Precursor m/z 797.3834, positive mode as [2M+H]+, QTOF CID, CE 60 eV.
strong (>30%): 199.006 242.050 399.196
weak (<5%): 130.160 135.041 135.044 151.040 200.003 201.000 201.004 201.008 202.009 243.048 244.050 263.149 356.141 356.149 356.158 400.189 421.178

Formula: C19H30N2O5S
Fragments: 199.006 C8H7O4S+
Smiles: CC(C)CN(CC(C)C)C(=O)CN(C)S(=O)(=O)c1ccc2c(c1)OCCO2
